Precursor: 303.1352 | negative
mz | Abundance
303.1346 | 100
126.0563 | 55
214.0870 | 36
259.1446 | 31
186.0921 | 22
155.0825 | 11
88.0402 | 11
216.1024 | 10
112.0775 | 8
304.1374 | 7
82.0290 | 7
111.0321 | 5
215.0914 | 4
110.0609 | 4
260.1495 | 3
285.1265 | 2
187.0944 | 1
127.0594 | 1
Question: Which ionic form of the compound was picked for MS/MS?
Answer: [M-H]-
Question: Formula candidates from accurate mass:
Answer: C16H20N2O4 (+0.6 ppm), C17H16N6 (-3.8 ppm), C15H23F2O2P (+6.9 ppm), C16H20F4O (-8.4 ppm); 29 CHNOPSFCl formulas within 10 ppm
Question: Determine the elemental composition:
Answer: C16H20N2O4
Question: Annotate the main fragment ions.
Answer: 259.1446 C15H19N2O2-; 216.1024 C13H14NO2-; 214.0870 C13H12NO2-; 186.0921 C12H12NO-; 155.0825 C7H11N2O2-; 126.0563 C6H8NO2-; 112.0775 C6H10NO-; 88.0402 C3H6NO2-
Question: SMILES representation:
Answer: CN(CC(=O)O)C(=O)C1CC(=O)N(CCc2ccccc2)C1
Question: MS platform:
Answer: Bruker timsTOF Pro 2
Question: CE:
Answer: 20 eV
Question: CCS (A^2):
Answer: 172.4
